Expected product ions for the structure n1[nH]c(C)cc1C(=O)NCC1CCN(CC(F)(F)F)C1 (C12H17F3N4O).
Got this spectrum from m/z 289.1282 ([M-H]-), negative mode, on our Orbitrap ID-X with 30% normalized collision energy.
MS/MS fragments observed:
```
(81.046, 1000) [C4H5N2-]
(269.122, 579) [C12H15F2N4O-]
(289.129, 529) [C12H16F3N4O-]
(40.019, 61) [C2H2N-]
(249.116, 33) [C12H14FN4O-]
(124.052, 26) [C5H6N3O-]
(41.998, 25) [CNO-]
```
